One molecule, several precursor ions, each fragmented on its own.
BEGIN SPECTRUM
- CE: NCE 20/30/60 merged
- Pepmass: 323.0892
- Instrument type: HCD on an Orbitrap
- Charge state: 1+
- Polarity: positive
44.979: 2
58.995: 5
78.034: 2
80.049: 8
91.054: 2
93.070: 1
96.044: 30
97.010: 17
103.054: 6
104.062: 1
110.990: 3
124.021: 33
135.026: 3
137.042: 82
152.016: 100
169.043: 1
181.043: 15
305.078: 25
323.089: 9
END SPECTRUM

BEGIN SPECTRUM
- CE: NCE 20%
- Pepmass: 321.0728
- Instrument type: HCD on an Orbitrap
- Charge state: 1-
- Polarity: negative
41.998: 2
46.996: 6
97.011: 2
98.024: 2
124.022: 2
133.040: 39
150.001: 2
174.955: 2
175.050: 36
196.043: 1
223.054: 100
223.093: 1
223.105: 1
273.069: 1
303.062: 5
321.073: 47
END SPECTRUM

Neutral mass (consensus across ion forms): 322.0819 from 323.0892 as [M+H]+, 322.0801 from 321.0728 as [M-H]-
Formula	C15H18N2O2S2
Fragments	from the [M-H]- precursor, 303.062 C15H15N2OS2-; 223.054 C10H11N2O2S-; 175.050 C9H7N2O2-; 133.040 C7H5N2O-; 46.996 CH3S-
Smiles	CSc1ncccc1C(=O)NCC(C)(O)Cc1ccsc1
Name	N-{2-hydroxy-2-[(thiophen-3-yl)methyl]propyl}-2-(methylsulfanyl)pyridine-3-carboxamide
